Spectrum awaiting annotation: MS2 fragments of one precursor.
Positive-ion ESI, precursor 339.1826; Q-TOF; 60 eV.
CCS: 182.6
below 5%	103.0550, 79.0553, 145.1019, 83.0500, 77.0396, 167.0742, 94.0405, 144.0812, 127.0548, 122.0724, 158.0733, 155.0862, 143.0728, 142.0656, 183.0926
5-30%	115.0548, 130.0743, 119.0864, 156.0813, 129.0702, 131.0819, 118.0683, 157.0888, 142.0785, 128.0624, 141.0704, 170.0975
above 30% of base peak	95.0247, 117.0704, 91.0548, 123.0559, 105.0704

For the [M+H]+ case the neutral comes to 339.1826 - 1.0073 = 338.1753 Da.
At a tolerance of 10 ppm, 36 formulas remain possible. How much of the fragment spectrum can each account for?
C16H23FN4O3 -0.3 ppm, 97%
C19H22N4O2 +3.1 ppm, 98%
C16H26N4O2S -6.9 ppm, 97%
Candidate C19H22N4O2 preferred (+3.1 ppm, RDBE 11); candidates such as C16H23FN4O3 achieve the same coverage only with more heteroatom kinds.
The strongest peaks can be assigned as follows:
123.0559 C6H7N2O+, loss of C13H16N2O
117.0704 C9H9+, loss of C10H14N4O2
115.0548 C9H7+, loss of C10H16N4O2
105.0704 C8H9+, loss of C11H14N4O2
91.0548 C7H7+, loss of C12H16N4O2
Output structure CCn1ccc(-c2nc(C3(c4ccc(C)cc4)CCOCC3)no2)n1, formula C19H22N4O2.
